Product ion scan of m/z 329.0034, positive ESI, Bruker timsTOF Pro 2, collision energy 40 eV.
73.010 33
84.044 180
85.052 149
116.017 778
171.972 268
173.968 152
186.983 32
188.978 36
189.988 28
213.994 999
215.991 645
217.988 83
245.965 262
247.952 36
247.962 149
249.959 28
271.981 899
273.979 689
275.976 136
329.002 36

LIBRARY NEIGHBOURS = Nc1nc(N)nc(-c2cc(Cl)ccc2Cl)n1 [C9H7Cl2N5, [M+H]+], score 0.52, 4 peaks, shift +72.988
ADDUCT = [M+H]+
NEUTRAL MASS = 327.9952
CANDIDATE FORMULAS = C15H3ClF2N4O (-0.7 ppm), C12H10Cl2N4OS (+2.7 ppm), C7H16Cl2FN2O3PS (-5.8 ppm), C15H8ClF3OS (+7.5 ppm), C13H13O4PS2 (-9.6 ppm); 108 CHNOPSFCl formulas within 10 ppm
FORMULA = C12H10Cl2N4OS
PRECURSOR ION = C12H11Cl2N4OS+
SMILES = O=C1NCCC1Sc1n[nH]c(-c2cc(Cl)cc(Cl)c2)n1
NAME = 3-{[5-(3,5-dichlorophenyl)-1H-1,2,4-triazol-3-yl]sulfanyl}pyrrolidin-2-one
